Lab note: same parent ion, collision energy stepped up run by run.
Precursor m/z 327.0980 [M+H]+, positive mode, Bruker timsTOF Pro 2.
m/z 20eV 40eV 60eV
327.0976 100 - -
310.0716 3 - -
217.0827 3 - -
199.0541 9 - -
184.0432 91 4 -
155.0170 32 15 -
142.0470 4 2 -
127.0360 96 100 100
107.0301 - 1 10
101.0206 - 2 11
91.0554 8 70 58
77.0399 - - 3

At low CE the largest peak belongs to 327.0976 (C15H17F2N2O2S+); by high CE, 127.0360 (C7H5F2+) is largest.
Formula	C15H16F2N2O2S
Smiles	CNS(=O)(=O)c1cccc(CNCc2c(F)cccc2F)c1
